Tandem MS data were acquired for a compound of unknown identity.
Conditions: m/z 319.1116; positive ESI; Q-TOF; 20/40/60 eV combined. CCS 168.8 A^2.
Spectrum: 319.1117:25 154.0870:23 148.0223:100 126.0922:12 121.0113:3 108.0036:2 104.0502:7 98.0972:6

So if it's [M+H]+, the molecule itself is 319.1116 - 1.0073 = 318.1043 Da.
Formula: C16H18N2O3S, +1.6 ppm, RDBE 9 (one of 64 candidates at 10 ppm).
Interpretation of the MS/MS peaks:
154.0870 C8H12NO2+, loss of C8H7NOS
148.0223 C8H6NS+, loss of C8H13NO3
126.0922 C7H12NO+, loss of C9H7NO2S
104.0502 C7H6N+, loss of C9H13NO3S
98.0972 C6H12N+, loss of C10H7NO3S
Fragment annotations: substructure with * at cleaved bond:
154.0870 *C(=O)CN1CCCCCC1=O
148.0223 *Cc1nc2ccccc2s1
126.0922 *CN1CCCCCC1=O
The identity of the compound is O=C(CN1CCCCCC1=O)OCc1nc2ccccc2s1, formula C16H18N2O3S.
